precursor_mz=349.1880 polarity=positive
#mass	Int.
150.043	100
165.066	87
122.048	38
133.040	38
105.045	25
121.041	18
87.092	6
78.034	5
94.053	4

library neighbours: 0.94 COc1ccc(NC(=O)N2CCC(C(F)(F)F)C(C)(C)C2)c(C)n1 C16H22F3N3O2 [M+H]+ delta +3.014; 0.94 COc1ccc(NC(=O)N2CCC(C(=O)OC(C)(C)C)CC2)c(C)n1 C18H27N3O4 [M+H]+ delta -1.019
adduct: [M+H]+
formula: C17H24N4O4
smiles: COc1ccc(NC(=O)N2CCN(C(=O)C3CCCO3)CC2)c(C)n1
instrument: Bruker timsTOF Pro 2
collision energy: 60 eV
ccs: 177.9
